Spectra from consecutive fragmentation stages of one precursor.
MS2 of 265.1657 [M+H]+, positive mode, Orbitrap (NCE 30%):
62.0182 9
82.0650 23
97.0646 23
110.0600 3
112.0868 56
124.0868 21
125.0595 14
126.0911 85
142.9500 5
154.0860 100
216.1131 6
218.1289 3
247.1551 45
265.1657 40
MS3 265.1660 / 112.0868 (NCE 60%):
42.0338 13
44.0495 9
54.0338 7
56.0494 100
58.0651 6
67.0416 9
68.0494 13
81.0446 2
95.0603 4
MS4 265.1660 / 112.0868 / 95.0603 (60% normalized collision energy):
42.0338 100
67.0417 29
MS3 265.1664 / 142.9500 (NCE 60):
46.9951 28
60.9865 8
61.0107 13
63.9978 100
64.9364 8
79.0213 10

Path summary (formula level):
C13H21N4O2+, minus C8H11NO2 gives C5H10N3+, minus H3N gives C5H7N2+
Q: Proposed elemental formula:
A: C13H20N4O2
Q: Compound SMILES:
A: Cc1c(NC(=O)C23CNCC2CCOC3)cnn1C
Q: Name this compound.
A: rac-(3aR,7aR)-N-(1,5-dimethyl-1H-pyrazol-4-yl)-octahydropyrano[3,4-c]pyrrole-3a-carboxamide
